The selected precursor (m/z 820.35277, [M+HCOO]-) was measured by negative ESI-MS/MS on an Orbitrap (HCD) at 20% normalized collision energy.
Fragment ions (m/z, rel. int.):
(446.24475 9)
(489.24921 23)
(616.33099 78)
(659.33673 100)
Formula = C40H53N7O5S2
Smiles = s1cncc1COC(=O)NC(CCC(Cc1ccccc1)NC(=O)C(CCN1CCOCC1)NC(=O)N(C)Cc1csc(C(C)C)n1)Cc1ccccc1
Name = Cobicistat
